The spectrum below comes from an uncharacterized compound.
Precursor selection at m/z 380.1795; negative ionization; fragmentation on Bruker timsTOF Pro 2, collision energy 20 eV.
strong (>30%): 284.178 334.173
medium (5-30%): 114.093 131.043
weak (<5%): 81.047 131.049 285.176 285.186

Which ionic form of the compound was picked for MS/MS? [M+HCOO]-. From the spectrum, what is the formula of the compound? C18H23F2N3O. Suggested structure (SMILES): CC(C)CCC(=O)NC(Cc1nccn1C(F)F)c1ccccc1.
